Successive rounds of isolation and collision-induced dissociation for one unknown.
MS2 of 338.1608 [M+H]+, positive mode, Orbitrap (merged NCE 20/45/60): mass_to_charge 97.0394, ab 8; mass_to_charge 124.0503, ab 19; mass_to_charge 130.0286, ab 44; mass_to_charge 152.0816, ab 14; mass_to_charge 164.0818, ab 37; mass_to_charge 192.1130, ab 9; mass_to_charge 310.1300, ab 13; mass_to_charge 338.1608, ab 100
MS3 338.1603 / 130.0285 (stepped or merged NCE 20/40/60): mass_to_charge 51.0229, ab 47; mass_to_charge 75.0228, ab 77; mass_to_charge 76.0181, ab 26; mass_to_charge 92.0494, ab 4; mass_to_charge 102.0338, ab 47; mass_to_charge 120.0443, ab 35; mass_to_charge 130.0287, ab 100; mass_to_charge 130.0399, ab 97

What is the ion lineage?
C18H20N5O2+, minus C10H16N4O gives C8H4NO+
formula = C18H19N5O2
name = 4-CYANO-N-[1-(3-ETHOXYPYRAZIN-2-YL)PYRROLIDIN-3-YL]BENZAMIDE
smiles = C(C)Oc1nccnc1N1CCC(NC(=O)c2ccc(C#N)cc2)C1
